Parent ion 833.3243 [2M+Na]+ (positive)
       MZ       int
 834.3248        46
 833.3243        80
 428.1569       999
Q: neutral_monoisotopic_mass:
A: 405.1664
Q: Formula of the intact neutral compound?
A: C21H22F3N3O2
Q: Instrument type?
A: Bruker timsTOF Pro 2
Q: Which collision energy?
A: 20/40/60 eV combined
Q: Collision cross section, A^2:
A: 289.8
